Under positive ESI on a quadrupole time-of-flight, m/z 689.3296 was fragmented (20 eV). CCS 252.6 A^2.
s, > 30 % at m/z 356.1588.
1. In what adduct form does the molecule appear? [2M+Na]+
2. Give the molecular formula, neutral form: C17H23N3O4
3. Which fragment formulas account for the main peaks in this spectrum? 356.1588 C17H23N3NaO4+
